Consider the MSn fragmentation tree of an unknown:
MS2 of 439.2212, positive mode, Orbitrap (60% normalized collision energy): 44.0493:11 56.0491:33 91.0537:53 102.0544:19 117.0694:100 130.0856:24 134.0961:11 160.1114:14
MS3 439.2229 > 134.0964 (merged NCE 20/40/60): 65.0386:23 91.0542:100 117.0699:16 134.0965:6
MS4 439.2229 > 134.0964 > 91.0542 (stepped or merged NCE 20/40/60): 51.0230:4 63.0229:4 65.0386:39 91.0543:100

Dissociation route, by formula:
C25H31N2O5+ -(C16H19NO5)-> C9H12N+ -(C2H5N)-> C7H7+
Question: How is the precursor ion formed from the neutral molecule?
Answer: [M+H]+
Question: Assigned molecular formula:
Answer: C25H30N2O5
Question: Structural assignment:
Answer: c1(CCC(NC(C)C(=O)N2Cc3ccccc3CC2C(=O)O)C(=O)OCC)ccccc1
Question: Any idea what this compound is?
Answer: quinapril
